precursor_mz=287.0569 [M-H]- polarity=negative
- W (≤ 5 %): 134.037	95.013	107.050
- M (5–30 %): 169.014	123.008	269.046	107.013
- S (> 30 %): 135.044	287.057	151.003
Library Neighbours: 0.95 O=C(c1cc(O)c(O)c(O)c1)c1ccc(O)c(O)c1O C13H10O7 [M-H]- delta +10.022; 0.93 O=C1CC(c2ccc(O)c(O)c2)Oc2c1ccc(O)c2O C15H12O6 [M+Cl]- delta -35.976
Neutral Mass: 288.0634
Candidate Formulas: C8H12N6O4S (+0.4 ppm), C8H9F5N4O2 (-1.4 ppm), C15H12O6 (+2.7 ppm), C10H19Cl2FN2S (+4.1 ppm); 24 CHNOPSFCl formulas within 5 ppm
Formula: C15H12O6
Neutral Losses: H2O (water) to 269.046
Np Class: Shikimates and Phenylpropanoids > Flavonoids > Chalcones
Groups: ketone, phenol, benzene ring
Smiles: O=C(C=Cc1ccc(O)c(O)c1)c1ccc(O)c(O)c1O
Name: Okanin
Reported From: Cacia confusa, Acacia confusa, Bidens pilosa, Bidens frondosa and others
Instrument: Orbitrap ID-X
Collision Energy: stepped or merged NCE 20/30/60
